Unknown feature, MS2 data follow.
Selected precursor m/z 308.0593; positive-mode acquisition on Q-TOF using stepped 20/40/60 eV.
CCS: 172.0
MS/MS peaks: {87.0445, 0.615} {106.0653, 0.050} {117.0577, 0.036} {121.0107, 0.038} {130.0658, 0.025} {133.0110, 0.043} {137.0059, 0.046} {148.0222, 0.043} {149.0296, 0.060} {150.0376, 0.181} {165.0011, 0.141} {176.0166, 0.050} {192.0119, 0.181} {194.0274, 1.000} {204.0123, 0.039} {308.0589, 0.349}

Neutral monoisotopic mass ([M+H]+): 308.0593 - 1.0073 = 307.0520 Da
formula_candidates=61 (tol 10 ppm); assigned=C14H13NO5S; error=+1.9 ppm; rdbe=9
Fragments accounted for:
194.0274 C9H8NO2S+, loss of C5H6O3
192.0119 C9H6NO2S+, loss of C5H8O3
150.0376 C8H8NS+, loss of C6H6O5
149.0296 C8H7NS+, loss of C6H7O5
87.0445 C4H7O2+, loss of C10H7NO3S
Note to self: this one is O=C(O)c1cc2cc(NC(=O)C3COCCO3)ccc2s1, C14H13NO5S.
